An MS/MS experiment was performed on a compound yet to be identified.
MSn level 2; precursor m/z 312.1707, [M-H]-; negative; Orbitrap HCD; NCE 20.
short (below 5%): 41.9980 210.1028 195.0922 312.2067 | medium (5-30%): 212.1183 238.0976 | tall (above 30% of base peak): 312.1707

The [M-H]- assignment implies a neutral mass of 312.1707 + 1.0073 = 313.1780 Da.
Tolerance 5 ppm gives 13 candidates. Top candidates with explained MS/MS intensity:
C10H27N5O4S -1.3 ppm, 100%
C11H20FN9O +1.6 ppm, 100%
C18H23N3O2 -3.4 ppm, 100%
Candidate C18H23N3O2 preferred (-3.4 ppm, RDBE 9); candidates such as C10H27N5O4S achieve the same coverage only with more heteroatom kinds.
MS2 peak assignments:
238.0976 C14H12N3O-, loss of C4H10O
212.1183 C13H14N3-, loss of a Boc group, as isobutene + CO2 (C5H8O2)
210.1028 C13H12N3-, loss of C5H10O2
41.9980 CNO-, loss of C17H22N2O; cyanate
Portions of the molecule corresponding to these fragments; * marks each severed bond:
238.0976 *C(=O)N1CCCC1c1ncc(-c2ccccc2)[nH]1
212.1183 *N1CCCC1c1ncc(-c2ccccc2)[nH]1
210.1028 *N1CCCC1c1ncc(-c2ccccc2)[nH]1
Taken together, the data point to CC(C)(C)OC(=O)N1CCCC1c1ncc(-c2ccccc2)[nH]1 (C18H23N3O2).
